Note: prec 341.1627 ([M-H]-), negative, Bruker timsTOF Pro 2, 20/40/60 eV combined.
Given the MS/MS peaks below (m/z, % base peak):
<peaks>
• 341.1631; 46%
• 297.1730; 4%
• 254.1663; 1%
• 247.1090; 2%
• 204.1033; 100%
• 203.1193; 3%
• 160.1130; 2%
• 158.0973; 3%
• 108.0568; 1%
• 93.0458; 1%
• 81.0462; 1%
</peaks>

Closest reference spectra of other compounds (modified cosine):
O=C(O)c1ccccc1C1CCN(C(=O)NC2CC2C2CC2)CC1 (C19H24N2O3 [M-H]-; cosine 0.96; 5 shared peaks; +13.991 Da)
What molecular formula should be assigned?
C18H22N4O3
Determine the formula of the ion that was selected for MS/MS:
C18H21N4O3-
What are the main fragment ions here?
297.1730 C17H21N4O-; 204.1033 C12H14NO2-
Which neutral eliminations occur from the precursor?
CO2 (carbon dioxide) to 297.1730
Sum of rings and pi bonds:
10
Notes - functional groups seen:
carboxylic acid; urea; benzene ring; piperidine; pyrazole
Assigned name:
2-(1-{[(3-methyl-1H-pyrazol-4-yl)methyl]carbamoyl}piperidin-4-yl)benzoic acid
Which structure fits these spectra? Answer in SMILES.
C1CC(c2ccccc2C(=O)O)CCN1C(=O)NCc1c[nH]nc1C
